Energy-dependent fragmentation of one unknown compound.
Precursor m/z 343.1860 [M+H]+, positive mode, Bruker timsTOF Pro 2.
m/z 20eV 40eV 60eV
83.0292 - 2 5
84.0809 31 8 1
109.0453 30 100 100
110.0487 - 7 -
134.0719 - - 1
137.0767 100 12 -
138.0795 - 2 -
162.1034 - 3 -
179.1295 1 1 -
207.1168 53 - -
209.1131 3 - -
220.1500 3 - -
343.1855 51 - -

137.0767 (C9H10F+) rules the low-energy spectrum, and 109.0453 (C7H6F+) rules the high-energy one.
1. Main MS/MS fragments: 137.0767 C9H10F+; 109.0453 C7H6F+; 84.0809 C5H10N+
2. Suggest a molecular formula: C17H27FN2O2S
3. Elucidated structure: CCC(c1ccc(F)cc1)N1CCC(N(C)S(=O)(=O)CC)CC1
4. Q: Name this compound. N-{1-[1-(4-fluorophenyl)propyl]piperidin-4-yl}-N-methylethane-1-sulfonamide
